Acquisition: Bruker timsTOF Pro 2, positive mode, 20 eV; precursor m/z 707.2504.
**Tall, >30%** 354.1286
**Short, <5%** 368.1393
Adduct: [2M+H]+
Formula: C16H20FN3O3S
Precursor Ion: C32H41F2N6O6S2+
